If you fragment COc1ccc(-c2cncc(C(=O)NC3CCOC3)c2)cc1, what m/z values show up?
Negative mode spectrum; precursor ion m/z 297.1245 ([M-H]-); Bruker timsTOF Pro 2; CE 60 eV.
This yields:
| m/z | rel. int. | ion |
|---|---|---|
| 169.054 | 37 | C11H7NO- |
| 168.046 | 54 | C11H6NO- |
| 142.043 | 94 |  |
| 141.034 | 100 |  |
